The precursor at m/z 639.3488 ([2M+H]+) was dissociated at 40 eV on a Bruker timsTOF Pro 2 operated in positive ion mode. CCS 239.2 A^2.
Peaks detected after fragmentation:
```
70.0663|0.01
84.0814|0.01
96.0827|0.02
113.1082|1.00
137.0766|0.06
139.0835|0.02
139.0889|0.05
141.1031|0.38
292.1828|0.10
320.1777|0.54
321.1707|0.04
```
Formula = C17H22FN3O2
Precursor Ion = C34H45F2N6O4+
Rdbe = 8
Smiles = Cc1cc(F)ccc1CCNC(=O)N1CCN(C2CC2)C(=O)C1
